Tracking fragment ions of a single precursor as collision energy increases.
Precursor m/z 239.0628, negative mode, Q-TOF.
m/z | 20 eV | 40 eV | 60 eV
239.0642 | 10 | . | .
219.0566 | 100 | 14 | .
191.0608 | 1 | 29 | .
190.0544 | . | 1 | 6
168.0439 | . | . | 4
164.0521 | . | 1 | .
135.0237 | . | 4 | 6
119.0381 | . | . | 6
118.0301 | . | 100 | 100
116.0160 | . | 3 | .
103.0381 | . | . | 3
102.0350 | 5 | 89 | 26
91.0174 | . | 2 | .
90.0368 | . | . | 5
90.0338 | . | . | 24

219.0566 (C14H7N2O-) dominates at low energy and 118.0301 (C7H4NO-) at high energy.
1. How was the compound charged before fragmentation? [M-H]-
2. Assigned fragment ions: 219.0566 C14H7N2O-; 191.0608 C13H7N2-; 118.0301 C7H4NO-; 102.0350 C7H4N-; 90.0338 C6H4N-
3. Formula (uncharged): C14H9FN2O
4. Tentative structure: N#Cc1cccc(C(=O)Nc2ccccc2F)c1
